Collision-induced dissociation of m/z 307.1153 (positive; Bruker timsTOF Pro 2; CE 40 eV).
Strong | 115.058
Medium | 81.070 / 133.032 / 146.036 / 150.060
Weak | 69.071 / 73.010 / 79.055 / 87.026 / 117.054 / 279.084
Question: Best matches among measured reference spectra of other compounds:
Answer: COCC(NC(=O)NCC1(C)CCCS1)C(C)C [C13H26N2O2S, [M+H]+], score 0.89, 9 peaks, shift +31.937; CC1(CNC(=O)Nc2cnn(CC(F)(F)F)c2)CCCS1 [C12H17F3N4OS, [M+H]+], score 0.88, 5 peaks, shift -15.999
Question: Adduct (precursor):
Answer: [M+H]+
Question: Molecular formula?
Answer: C12H22N2O3S2
Question: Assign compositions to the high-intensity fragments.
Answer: 150.060 C5H12NO2S+; 115.058 C6H11S+; 81.070 C6H9+
Question: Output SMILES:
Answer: CC1(CNC(=O)NC2CCCS(=O)(=O)C2)CCCS1
